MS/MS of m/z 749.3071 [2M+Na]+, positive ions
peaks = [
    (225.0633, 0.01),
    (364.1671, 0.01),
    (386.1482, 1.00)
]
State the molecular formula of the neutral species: C21H21N3O3. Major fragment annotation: 386.1482 C21H21N3NaO3+. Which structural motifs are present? amide, lactam, methoxy, benzene ring, indole. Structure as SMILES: COc1ccc2[nH]cc(CC(=O)Nc3ccccc3N3CCCC3=O)c2c1. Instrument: Bruker timsTOF Pro 2. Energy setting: stepped 20/40/60 eV. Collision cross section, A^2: 260.1.
